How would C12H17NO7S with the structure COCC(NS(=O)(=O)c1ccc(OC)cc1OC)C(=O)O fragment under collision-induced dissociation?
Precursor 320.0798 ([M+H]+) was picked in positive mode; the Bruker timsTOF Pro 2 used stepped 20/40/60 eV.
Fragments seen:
<mz>74.0616 77.0391 107.0120 107.0492 122.0365 125.0605 153.0558 201.0231</mz>
<intensity>44 58 23 40 58 33 100 95</intensity>
